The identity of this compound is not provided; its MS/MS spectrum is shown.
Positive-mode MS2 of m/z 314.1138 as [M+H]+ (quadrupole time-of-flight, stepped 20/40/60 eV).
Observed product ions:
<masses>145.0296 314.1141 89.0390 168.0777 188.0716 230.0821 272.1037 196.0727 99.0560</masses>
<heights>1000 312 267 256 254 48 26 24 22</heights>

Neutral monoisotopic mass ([M+H]+): 314.1138 - 1.0073 = 313.1065 Da
Within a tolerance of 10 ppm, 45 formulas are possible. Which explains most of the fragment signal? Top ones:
C16H15N3O4 +0.9 ppm, 100%
C9H15N9O2S -1.3 ppm, 100%
C13H16FN3O5 -2.8 ppm, 100%
Candidate C16H15N3O4 preferred (+0.9 ppm, RDBE 11); candidates such as C9H15N9O2S achieve the same coverage only with more heteroatom kinds.
Reading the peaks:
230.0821 C13H12NO3+, loss of C3H4N2O
188.0716 C11H10NO2+, loss of C5H6N2O2
168.0777 C7H10N3O2+, loss of C9H6O2
145.0296 C9H5O2+, loss of C7H11N3O2
89.0390 C7H5+, loss of C9H11N3O4
The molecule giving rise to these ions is Cc1nnc(C2CN(C(=O)c3cc4ccccc4o3)CCO2)o1 (C16H15N3O4).
